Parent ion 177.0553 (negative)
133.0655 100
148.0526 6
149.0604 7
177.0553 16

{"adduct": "[M-H]-", "neutral_mass": "178.0630", "formula": "C10H10O3", "precursor_ion": "C10H9O3-", "fragments": "149.0604 C9H9O2-, 148.0526 C9H8O2-, 133.0655 C9H9O-", "smiles": "Cc1cccc2c1OC(C(=O)O)C2", "instrument": "Orbitrap ID-X", "collision_energy": "20% (normalized)"}
